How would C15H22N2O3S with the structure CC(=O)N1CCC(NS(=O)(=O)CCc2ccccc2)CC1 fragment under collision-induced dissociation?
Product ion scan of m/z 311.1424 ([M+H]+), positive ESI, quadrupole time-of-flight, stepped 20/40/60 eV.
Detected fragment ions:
strong (>30%): 84.082 105.071 126.092 311.143
medium (5-30%): 77.040 79.055 103.055 269.132
